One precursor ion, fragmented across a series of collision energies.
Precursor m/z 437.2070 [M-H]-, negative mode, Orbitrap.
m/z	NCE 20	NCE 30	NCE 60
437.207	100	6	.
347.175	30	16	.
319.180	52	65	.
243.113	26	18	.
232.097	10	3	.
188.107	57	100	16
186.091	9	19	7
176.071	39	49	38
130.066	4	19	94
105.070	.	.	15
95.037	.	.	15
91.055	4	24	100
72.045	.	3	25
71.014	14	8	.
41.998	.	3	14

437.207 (C25H29N2O5-) rules the low-energy spectrum, and 91.055 (C7H7-) rules the high-energy one.
Which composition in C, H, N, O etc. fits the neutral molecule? C25H30N2O5
Structure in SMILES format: CCOC(=O)C(CCc1ccccc1)NC(C)C(=O)N1Cc2ccccc2CC1C(=O)O
Annotated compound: quinapril
